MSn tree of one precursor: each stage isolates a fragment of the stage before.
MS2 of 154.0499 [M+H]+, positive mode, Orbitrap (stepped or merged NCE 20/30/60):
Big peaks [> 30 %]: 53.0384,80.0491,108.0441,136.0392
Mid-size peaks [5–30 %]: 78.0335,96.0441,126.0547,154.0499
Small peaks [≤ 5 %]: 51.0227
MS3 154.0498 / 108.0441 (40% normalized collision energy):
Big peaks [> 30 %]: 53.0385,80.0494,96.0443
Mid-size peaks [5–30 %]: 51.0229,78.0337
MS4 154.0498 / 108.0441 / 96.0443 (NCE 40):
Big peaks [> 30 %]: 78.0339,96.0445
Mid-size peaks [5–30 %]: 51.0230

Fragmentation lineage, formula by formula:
C7H8NO3+, minus CH2O2 gives C6H6NO+, minus C gives C5H6NO+
formula	C7H7NO3
smiles	O=C(O)Cn1ccccc1=O
